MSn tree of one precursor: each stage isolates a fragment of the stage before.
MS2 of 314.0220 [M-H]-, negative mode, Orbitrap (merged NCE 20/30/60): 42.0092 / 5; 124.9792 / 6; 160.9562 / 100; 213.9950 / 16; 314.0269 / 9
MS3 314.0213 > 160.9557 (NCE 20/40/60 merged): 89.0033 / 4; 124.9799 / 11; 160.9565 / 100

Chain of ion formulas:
C11H10Cl2N5O2- -(C5H7N5O)-> C6H3Cl2O-
formula: C11H11Cl2N5O2
name: 2-(2,4-dichlorophenoxy)-N-(2-methyl-2H-tetrazol-5-yl)propanamide
smiles: CC(Oc1ccc(Cl)cc1Cl)C(=O)Nc1nnn(C)n1
